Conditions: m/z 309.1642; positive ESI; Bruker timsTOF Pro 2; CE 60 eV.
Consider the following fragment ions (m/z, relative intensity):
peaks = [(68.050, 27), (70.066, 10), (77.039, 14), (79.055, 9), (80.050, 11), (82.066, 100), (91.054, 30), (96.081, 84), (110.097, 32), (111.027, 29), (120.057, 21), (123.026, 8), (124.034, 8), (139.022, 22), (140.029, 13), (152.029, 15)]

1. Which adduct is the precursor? [M+H]+
2. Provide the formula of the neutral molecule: C16H24N2O2S
3. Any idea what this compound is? N-(1-{2-[4-(methylsulfanyl)phenoxy]ethyl}piperidin-4-yl)acetamide
4. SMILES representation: CSc1ccc(OCCN2CCC(NC(C)=O)CC2)cc1
